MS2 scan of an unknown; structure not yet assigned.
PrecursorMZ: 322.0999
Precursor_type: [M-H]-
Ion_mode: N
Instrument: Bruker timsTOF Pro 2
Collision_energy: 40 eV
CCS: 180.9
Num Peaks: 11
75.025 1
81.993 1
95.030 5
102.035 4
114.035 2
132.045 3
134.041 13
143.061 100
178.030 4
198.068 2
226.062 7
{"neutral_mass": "323.1070", "precursor_ion": "C18H13FN3O2-", "fragments": "226.062 C12H8N3O2-; 143.061 C9H7N2-; 134.041 C8H5FN-", "formula": "C18H14FN3O2", "rdbe": "13", "groups": "amide; benzene ring; pyridine; aryl fluoride", "smiles": "O=C(CNC(=O)c1ccccc1F)Nc1ccc2ncccc2c1"}
